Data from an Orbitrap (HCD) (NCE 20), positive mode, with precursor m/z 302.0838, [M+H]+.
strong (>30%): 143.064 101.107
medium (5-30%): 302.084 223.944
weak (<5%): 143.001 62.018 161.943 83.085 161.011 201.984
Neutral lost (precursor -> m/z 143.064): C5H6ClN3O
Elemental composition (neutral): C11H16ClN5OS
Annotation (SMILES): CN1CCN(C(=S)NC(=O)c2nn(C)cc2Cl)CC1
